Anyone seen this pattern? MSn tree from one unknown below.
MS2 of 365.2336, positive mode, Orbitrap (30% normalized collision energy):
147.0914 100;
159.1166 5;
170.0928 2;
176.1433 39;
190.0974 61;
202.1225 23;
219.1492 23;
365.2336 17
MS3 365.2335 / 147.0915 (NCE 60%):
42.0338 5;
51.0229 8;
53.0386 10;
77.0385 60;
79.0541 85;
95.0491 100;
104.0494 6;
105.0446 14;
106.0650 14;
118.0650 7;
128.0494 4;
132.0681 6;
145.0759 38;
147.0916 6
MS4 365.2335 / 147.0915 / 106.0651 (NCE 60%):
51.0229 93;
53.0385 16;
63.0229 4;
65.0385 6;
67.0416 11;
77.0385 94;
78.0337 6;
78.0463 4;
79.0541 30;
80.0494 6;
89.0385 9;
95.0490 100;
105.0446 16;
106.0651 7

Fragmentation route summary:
C22H29N4O+, minus C13H18N2O gives C9H11N2+, minus C2H3N gives C7H8N+
Which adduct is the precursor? [M+H]+. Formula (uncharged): C22H28N4O. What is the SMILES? Cc1ccc(CC2CCCN2C(=O)NC2CCCc3nc(C)ncc32)cc1.
